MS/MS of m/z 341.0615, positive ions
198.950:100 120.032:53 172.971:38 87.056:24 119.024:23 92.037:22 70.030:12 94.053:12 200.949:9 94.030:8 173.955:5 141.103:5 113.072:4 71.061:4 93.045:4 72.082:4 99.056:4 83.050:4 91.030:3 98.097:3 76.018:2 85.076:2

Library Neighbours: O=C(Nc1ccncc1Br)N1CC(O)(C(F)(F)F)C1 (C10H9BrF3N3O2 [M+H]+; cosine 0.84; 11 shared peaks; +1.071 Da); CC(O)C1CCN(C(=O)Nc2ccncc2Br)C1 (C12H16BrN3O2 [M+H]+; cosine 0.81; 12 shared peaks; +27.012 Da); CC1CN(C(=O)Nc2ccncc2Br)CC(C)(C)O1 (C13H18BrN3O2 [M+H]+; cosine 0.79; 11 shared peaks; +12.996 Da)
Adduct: [M+H]+
Formula: C13H17BrN4O2
Fragments: 198.950 C6H4BrN2O+, 172.971 C5H6BrN2+, 120.032 C6H4N2O+, 119.024 C6H3N2O+, 94.053 C5H6N2+, 92.037 C5H4N2+, 87.056 C3H7N2O+, 70.030 C3H4NO+
Groups: lactam, urea, pyridine, piperazine, aryl bromide
Smiles: CC(C)C1C(=O)NCCN1C(=O)Nc1ccncc1Br
Instrument: Bruker timsTOF Pro 2
Collision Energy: 60 eV
Ccs: 171.8
